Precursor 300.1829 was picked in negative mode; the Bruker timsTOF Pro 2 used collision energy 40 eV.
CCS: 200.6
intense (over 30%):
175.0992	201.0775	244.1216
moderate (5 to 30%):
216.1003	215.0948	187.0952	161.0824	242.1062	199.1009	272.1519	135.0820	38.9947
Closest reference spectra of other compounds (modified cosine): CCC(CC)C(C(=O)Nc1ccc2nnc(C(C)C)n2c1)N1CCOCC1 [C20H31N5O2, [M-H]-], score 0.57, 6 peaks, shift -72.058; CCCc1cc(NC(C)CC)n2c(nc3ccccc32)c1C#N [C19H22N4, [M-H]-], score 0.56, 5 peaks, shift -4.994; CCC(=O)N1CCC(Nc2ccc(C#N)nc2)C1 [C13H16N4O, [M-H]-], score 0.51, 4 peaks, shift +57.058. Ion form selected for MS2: [M-H]-. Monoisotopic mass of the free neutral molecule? 301.1903. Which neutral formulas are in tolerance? C16H23N5O (-0.3 ppm), C11H23F4N5 (+4.0 ppm), C14H28N3O2P (-5.8 ppm), C15H28ClN3O (-6.4 ppm), C10H25F2N5O3 (-7.9 ppm); 11 CHNOPSFCl formulas within 10 ppm. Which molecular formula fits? C16H23N5O. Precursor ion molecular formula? C16H22N5O-. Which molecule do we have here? 2-[cyclopropyl(ethyl)amino]-N-[3-(propan-2-yl)-[1,2,4]triazolo[4,3-a]pyridin-6-yl]acetamide. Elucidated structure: CCN(CC(=O)Nc1ccc2nnc(C(C)C)n2c1)C1CC1.
